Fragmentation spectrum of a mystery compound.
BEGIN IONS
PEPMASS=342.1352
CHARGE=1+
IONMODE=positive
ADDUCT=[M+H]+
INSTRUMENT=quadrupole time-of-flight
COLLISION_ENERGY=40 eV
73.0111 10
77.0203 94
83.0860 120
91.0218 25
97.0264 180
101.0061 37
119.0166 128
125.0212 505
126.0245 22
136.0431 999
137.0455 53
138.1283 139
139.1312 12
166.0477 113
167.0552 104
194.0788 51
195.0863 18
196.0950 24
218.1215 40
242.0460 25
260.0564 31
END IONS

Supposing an [M+H]+ ion, M works out to 342.1352 - 1.0073 = 341.1279 Da.
Got 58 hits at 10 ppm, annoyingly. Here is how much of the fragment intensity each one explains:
C14H22F3NO3S +2.0 ppm, 99%
C12H19N7O3S +2.7 ppm, 100%
C10H21F2N7S2 +3.3 ppm, 100%
C11H23N3O7S +6.6 ppm, 99%
Fragment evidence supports C14H22F3NO3S and C12H19N7O3S equally; accepted formula C14H22F3NO3S at +2.0 ppm with RDBE 3.
Diagnostic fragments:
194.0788 C8H11F3NO+, loss of C6H12O2S
166.0477 C6H7F3NO+, loss of C8H16O2S
138.1283 C9H16N+, loss of C5H7F3O3S
136.0431 C4H10NO2S+, loss of C10H13F3O
125.0212 C4H4F3O+, loss of C10H19NO2S
119.0166 C4H7O2S+, loss of C10H16F3NO
97.0264 C3H4F3+, loss of C11H19NO3S
83.0860 C6H11+, loss of C8H12F3NO3S
77.0203 C3H3F2+, loss of C11H20FNO3S
Parts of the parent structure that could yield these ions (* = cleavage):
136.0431 *N(*)C1CCS(=O)(=O)C1
125.0212 *C(=O)CCC(F)(F)F
119.0166 *C1CCS(=O)(=O)C1
97.0264 *CCC(F)(F)F
Solution: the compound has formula C14H22F3NO3S and SMILES O=C(CCC(F)(F)F)N(C1CCCCC1)C1CCS(=O)(=O)C1.
